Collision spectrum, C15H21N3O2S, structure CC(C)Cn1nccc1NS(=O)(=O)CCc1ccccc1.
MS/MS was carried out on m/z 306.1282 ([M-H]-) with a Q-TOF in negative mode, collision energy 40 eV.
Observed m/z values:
major (>30%) | 138.104 [C7H12N3-],82.042 [C3H4N3-]
moderate (5-30%) | 94.042 [C4H4N3-]
minor (<5%) | 137.096
Collision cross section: 175.3
